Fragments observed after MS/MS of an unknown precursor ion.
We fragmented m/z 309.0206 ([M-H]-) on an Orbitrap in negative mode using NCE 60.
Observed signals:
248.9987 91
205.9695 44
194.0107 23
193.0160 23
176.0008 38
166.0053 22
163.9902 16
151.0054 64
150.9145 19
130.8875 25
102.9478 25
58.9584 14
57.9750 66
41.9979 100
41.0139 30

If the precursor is [M-H]-, then M = 309.0206 + 1.0073 = 310.0279 Da.
Of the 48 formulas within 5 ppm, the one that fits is C12H11ClN4O2S (-4.0 ppm, RDBE 9).
Fragment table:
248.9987 C10H6ClN4S-, loss of C2H4O2
176.0008 C8H3ClN3-, loss of C4H7NO2S
41.9979 CNO-, loss of C11H10ClN3OS; cyanate
Everything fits CSc1nc(=O)c(-c2cc(Cl)ccc2NC(C)=O)n[nH]1, a C12H11ClN4O2S molecule.
